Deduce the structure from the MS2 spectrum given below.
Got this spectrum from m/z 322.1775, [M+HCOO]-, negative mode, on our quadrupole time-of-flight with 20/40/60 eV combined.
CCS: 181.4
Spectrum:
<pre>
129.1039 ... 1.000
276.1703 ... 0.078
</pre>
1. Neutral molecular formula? C15H23N3O2
2. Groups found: amide; urea; benzene ring
3. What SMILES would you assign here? Cc1ccc(CNC(=O)NCC(=O)NCC(C)C)cc1
